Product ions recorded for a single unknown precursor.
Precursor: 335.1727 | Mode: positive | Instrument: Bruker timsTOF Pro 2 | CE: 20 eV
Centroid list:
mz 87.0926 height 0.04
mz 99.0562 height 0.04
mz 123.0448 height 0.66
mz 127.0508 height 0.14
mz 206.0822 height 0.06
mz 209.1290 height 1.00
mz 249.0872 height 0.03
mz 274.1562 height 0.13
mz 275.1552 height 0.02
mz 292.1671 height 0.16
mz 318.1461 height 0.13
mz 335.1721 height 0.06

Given [M+H]+, one obtains M = 335.1727 - 1.0073 = 334.1654 Da.
Within 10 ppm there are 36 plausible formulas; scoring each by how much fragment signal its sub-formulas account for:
C16H22N4O4 +3.9 ppm, 95%
C11H23ClN8O2 +6.5 ppm, 84%
C11H20F2N8O2 -6.9 ppm, 81%
C12H24FN6O2P -8.4 ppm, 81%
The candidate C16H22N4O4 wins on explained fragment intensity; error +3.9 ppm, RDBE 8.
Product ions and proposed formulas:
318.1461 C16H20N3O4+, loss of ammonia (H3N)
292.1671 C15H22N3O3+, loss of isocyanic acid (CHNO)
209.1290 C11H17N2O2+, loss of C5H6N2O2
127.0508 C5H7N2O2+, loss of C11H16N2O2
123.0448 C7H7O2+, loss of C9H16N4O2
Likely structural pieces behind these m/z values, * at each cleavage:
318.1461 *C(=O)NC1(C(=O)N2CCN(C(=O)c3cc(C)oc3C)CC2)CC1
292.1671 *NC1(C(=O)N2CCN(C(=O)c3cc(C)oc3C)CC2)CC1
209.1290 *N1CCN(C(=O)c2cc(C)oc2C)CC1
127.0508 *C(=O)C1(NC(N)=O)CC1
The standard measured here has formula C16H22N4O4 and structure Cc1cc(C(=O)N2CCN(C(=O)C3(NC(N)=O)CC3)CC2)c(C)o1.
